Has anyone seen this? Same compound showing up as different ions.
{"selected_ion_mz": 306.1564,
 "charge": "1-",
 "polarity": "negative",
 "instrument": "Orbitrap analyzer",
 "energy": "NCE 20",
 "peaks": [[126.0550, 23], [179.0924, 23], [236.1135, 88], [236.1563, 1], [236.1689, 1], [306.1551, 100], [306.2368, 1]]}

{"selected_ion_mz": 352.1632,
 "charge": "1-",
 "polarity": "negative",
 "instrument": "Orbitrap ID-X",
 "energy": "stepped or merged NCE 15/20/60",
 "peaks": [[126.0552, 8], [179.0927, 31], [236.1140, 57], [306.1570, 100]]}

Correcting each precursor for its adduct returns 307.1637 from 306.1564 as [M-H]-, 307.1650 from 352.1632 as [M+HCOO]-.
- Neutral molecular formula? C14H21N5O3
- Can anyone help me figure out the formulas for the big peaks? from the [M-H]- precursor, 236.1135 C10H14N5O2-, 179.0924 C8H11N4O-, 126.0550 C6H8NO2-
- Best-matching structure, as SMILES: CCCC(=O)NCC(=O)Nc1cnc(N2CCOCC2)nc1
